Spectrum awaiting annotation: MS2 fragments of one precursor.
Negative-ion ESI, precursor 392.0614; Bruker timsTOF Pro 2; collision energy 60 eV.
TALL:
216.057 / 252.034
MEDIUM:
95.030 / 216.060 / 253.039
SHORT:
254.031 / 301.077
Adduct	[M-H]-
Formula	C21H13ClFN3O2
Smiles	O=C(Nc1ccc(Cl)cc1-c1nc2ccccc2nc1O)c1cccc(F)c1
